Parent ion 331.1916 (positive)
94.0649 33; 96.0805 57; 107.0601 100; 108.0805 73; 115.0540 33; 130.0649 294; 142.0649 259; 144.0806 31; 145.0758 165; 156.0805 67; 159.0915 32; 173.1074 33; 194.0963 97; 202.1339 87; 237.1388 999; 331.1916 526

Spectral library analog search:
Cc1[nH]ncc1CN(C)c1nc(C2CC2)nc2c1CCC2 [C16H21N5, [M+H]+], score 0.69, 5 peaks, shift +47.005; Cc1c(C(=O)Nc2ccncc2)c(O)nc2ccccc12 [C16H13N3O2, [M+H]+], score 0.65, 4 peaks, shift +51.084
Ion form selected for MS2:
[M+H]+
What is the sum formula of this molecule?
C21H22N4
What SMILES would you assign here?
c1ccc(N2CC3CCN(Cc4ccnc5ccccc45)C3C2)nc1
Instrument:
Orbitrap ID-X
Collision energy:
NCE 20/30/60 merged
